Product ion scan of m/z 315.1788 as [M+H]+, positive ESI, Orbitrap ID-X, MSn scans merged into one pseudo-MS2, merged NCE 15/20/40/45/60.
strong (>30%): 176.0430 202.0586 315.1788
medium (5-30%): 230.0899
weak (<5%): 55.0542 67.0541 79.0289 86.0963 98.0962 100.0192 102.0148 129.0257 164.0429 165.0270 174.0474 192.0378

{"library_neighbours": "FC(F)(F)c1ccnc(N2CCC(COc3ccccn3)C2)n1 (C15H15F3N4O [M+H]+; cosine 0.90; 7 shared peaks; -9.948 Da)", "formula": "C15H21F3N4", "fragments": "230.0899 C10H11F3N3+, 202.0586 C8H7F3N3+, 176.0430 C6H5F3N3+, 67.0541 C5H7+, 55.0542 C4H7+", "smiles": "FC(F)(F)c1ccnc(N2CCC(N3CCCCC3)CC2)n1"}
